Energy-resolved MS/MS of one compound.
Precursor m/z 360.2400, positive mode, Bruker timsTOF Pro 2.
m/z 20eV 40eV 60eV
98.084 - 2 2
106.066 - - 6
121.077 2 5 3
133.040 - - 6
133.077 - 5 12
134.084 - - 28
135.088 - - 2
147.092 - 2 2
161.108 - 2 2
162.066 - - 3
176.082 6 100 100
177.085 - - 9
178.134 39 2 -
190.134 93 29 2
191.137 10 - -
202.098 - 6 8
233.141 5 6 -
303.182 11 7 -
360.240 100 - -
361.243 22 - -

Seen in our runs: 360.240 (C19H30N5O2+) tops the low-energy scan, 176.082 (C9H10N3O+) tops the high-energy scan.
Which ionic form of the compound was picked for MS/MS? [M+H]+. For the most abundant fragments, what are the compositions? 303.182 C16H23N4O2+; 190.134 C11H16N3+; 178.134 C10H16N3+; 176.082 C9H10N3O+; 134.084 C8H10N2+; 133.077 C8H9N2+. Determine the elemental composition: C19H29N5O2. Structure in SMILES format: CN1CCN(c2ccc(CNC(=O)N3CCC4(CCOC4)C3)cn2)CC1.
